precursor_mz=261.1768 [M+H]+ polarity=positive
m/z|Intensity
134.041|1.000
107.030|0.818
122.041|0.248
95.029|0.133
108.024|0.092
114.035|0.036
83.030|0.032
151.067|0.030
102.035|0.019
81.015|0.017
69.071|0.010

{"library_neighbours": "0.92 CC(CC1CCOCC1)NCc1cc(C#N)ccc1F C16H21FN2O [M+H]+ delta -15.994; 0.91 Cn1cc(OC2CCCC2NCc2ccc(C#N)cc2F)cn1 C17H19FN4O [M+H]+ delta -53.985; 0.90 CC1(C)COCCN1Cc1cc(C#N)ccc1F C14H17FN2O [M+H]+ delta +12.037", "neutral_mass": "260.1689", "formula": "C16H21FN2", "smiles": "N#Cc1ccc(F)c(CNC2CCCCCCC2)c1", "instrument": "Bruker timsTOF Pro 2", "collision_energy": "60 eV", "ccs": "168.2"}
